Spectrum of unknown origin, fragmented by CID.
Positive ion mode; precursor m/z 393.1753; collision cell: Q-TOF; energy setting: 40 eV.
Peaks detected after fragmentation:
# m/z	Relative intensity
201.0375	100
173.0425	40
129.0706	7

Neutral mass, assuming [M+H]+: 393.1753 - 1.0073 = 392.1680 Da.
Formula: C22H24N4OS, +2.4 ppm, RDBE 13 (one of 114 candidates at 10 ppm).
The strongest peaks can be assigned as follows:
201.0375 C12H9OS+, loss of C10H16N4
173.0425 C11H9S+, loss of C11H16N4O
Hence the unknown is Cc1ccc(-c2ccsc2C(=O)N2CCC(N(C)c3cccnn3)CC2)cc1, corresponding to C22H24N4OS.
